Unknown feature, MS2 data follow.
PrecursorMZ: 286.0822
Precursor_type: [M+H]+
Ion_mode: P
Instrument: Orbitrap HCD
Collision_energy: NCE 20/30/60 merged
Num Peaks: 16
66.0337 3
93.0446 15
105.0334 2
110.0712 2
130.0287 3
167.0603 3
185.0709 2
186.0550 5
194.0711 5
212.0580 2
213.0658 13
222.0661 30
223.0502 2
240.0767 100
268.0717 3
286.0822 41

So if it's [M+H]+, the molecule itself is 286.0822 - 1.0073 = 285.0749 Da.
The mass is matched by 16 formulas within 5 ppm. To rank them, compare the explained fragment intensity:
C14H11N3O4 -0.1 ppm, 100%
C11H15ClF3NO2 +2.0 ppm, 54%
C8H12N7O3P +3.5 ppm, 30%
C9H12ClN7O2 +2.9 ppm, 24%
C12H13F2N3OS +0.6 ppm, 17%
m/z 222.0661: C13H8N3O+ (C14H11N3O4); unassigned (C11H15ClF3NO2).
Fragments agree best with C14H11N3O4, which has 11 rings plus double bonds and a -0.1 ppm error.
Key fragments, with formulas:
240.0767 C13H10N3O2+, loss of formic acid (or H2O + CO) (CH2O2)
222.0661 C13H8N3O+, loss of CH4O3
194.0711 C12H8N3+, loss of C2H4O4
186.0550 C11H8NO2+, loss of C3H4N2O2
93.0446 C5H5N2+, loss of C9H7NO4
Which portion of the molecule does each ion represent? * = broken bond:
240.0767 *C(Cc1cnc[nH]1)N1C(=O)c2ccccc2C1=O
93.0446 *C(*)Cc1cnc[nH]1
Our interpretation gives phathalic-anhydride L-histidine (C14H11N3O4): O=C(O)C(Cc1cnc[nH]1)N1C(=O)c2ccccc2C1=O
Chemical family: Carboxylic acids and derivatives / Amino acids, peptides, and analogues
